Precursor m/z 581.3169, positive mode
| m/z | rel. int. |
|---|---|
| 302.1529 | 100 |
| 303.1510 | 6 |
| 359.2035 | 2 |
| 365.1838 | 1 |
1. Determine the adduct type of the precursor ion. [2M+Na]+
2. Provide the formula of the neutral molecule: C16H22FNO2
3. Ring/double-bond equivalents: 6
4. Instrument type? Bruker timsTOF Pro 2
5. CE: 40 eV
6. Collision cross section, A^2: 232.0
